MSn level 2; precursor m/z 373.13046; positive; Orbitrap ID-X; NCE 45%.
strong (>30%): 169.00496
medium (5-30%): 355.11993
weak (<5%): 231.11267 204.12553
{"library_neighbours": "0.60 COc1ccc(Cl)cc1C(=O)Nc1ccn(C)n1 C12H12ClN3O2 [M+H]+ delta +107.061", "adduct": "[M+H]+", "formula": "C20H21ClN2O3", "fragments": "355.11993 C20H20ClN2O2+, 169.00496 C8H6ClO2+", "groups": "amide, lactam, methoxy, benzene ring, aryl chloride", "name": "5-chloro-2-methoxy-N-[4-methyl-3-(2-oxopiperidin-1-yl)phenyl]benzamide", "smiles": "COc1ccc(Cl)cc1C(=O)Nc1ccc(C)c(N2CCCCC2=O)c1"}
